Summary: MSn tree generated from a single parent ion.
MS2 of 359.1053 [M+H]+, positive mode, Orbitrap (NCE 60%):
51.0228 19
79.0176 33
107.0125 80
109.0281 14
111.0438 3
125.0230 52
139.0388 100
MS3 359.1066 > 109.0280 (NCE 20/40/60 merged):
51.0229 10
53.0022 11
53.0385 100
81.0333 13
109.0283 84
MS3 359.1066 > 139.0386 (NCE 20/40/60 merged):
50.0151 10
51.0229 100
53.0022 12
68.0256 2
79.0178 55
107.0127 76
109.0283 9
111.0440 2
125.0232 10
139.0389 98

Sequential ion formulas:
C18H19N2O4S+ -(C12H14N2O2S)-> C6H5O2+
C18H19N2O4S+ -(C11H12N2OS)-> C7H7O3+
FORMULA	C18H18N2O4S
SMILES	COC(=O)c1coc(Cn2cnc3sc4c(c3c2=O)CCC(C)C4)c1
